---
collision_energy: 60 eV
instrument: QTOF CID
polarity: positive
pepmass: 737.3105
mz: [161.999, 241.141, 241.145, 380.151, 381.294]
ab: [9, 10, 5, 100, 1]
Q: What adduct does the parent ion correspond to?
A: [2M+Na]+
Q: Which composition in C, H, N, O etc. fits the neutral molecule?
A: C18H20FN5O2
Q: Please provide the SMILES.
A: O=C(c1cc(F)cnc1O)N1CC(c2nc(C3CC3)n[nH]2)C(C2CC2)C1
